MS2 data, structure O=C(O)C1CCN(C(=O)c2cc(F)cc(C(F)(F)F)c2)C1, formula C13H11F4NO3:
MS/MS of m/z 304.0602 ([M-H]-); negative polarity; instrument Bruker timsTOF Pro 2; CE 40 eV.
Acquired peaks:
abundant (>30%): 163.018 [C7H3F4-] | less abundant (5-30%): 143.012 [C7H2F3-] | low abundance (<5%): 92.996
CCS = 165.2
